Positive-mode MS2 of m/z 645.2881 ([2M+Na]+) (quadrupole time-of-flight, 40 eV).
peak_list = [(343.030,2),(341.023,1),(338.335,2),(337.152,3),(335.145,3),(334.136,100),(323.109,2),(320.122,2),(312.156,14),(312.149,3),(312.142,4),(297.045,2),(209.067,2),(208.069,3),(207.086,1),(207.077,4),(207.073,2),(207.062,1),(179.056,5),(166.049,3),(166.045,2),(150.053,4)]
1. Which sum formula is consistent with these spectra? C14H21N3O5
2. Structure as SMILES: Cc1nn(C)c(C)c1OCC(=O)N1CCOCC1CC(=O)O
